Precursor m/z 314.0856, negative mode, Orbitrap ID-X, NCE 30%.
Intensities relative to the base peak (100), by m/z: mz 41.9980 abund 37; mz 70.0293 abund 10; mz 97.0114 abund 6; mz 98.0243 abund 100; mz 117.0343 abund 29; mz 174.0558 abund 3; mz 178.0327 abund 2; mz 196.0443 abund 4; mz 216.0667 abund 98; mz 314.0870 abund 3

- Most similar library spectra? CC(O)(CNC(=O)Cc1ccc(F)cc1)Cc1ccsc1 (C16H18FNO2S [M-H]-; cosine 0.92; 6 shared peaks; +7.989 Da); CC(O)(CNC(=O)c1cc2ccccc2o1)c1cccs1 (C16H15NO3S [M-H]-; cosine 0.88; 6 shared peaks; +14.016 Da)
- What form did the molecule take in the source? [M-H]-
- Formula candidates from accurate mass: C17H17NO3S (-0.1 ppm), C7H13ClF3N9 (-1.8 ppm), C11H23Cl2N3OS (-3.2 ppm); 25 CHNOPSFCl formulas within 5 ppm
- What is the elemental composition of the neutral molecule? C17H17NO3S
- Product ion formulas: 216.0667 C12H10NO3-; 98.0243 C4H4NO2-; 41.9980 CNO-
- What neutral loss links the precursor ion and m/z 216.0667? C5H6S
- Resolved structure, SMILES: C(NC(=O)c1cc2ccccc2o1)C(C)(O)Cc1ccsc1
